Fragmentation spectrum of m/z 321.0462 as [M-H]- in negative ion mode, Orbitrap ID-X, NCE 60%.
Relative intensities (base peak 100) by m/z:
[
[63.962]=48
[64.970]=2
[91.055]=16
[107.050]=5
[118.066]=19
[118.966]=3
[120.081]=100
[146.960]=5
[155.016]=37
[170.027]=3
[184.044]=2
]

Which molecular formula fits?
C15H15ClN2O2S
Functional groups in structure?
sulfonamide; benzene ring; aryl chloride
Structure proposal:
CN=C(NS(=O)(=O)c1ccc(C)cc1)c1ccc(Cl)cc1
